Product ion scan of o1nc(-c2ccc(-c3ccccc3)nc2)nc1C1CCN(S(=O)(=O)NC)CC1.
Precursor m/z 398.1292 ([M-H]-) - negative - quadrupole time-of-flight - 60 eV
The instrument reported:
s (> 30 %): [93.997 [CH4NO2S-], 194.073 [C12H8N3-], 109.008 [CH5N2O2S-], 261.091, 248.082, 78.973 [HNO2S-], 109.992, 79.958 [O3S-]]
CCS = 209.9
